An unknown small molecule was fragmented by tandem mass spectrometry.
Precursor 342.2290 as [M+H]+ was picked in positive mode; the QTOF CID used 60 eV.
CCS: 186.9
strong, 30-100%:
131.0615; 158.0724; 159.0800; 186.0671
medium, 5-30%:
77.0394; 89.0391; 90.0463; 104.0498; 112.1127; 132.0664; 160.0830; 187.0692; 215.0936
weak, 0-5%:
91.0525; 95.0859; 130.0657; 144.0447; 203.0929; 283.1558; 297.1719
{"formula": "C19H27N5O", "groups": "amide; tertiary amine; benzene ring; piperidine", "smiles": "CCC1(N(C)C)CCN(C(=O)Cc2ccc(-n3cnnc3)cc2)CC1"}
